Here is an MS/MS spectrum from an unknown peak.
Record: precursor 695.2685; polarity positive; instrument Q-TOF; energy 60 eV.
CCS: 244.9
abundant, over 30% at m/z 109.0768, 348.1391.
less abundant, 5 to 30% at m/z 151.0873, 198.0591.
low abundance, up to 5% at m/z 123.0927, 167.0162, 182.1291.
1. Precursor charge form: [2M+H]+
2. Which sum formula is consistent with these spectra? C17H21N3O3S
3. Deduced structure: Cc1n[nH]c(C)c1CCC(=O)N(C)C1CS(=O)(=O)c2ccccc21
